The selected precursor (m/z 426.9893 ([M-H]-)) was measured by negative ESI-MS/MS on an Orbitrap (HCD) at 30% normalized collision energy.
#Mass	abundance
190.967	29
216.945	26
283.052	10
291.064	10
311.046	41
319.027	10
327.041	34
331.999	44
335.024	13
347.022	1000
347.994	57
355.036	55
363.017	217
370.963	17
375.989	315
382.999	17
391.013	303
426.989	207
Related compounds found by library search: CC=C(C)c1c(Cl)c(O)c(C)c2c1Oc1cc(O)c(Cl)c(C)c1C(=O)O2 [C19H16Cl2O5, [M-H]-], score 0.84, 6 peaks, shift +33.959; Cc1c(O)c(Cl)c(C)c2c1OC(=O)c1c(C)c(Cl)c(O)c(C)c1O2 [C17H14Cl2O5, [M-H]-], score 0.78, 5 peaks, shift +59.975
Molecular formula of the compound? C19H15Cl3O5
MS2 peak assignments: 391.013 C19H13Cl2O5-, 375.989 C18H10Cl2O5-, 363.017 C18H13Cl2O4-, 347.994 C17H10Cl2O4-, 347.022 C18H13Cl2O3-
Ring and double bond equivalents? 11
Q: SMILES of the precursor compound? CC=C(C)c1c(Cl)c(O)c(C)c2c1Oc1c(Cl)c(O)c(Cl)c(C)c1C(=O)O2
Compound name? Ustin
Producer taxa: Aspergillus nidulans, Aspergillus unguis
